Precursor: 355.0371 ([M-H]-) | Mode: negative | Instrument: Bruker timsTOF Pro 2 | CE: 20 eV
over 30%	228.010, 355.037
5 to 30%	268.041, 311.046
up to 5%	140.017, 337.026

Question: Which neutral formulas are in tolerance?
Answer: C15H11F3N2O3S (+0.4 ppm), C14H22Cl2O2S2 (+1.5 ppm), C20H8F4O2 (-4.7 ppm); 160 CHNOPSFCl formulas within 10 ppm
Question: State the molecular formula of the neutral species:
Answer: C15H11F3N2O3S
Question: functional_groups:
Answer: carboxylic acid; amide; benzene ring; thiazole; trifluoromethyl
Question: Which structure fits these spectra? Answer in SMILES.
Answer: O=C(NC1(C(=O)O)CC1)c1csc(-c2cccc(C(F)(F)F)c2)n1
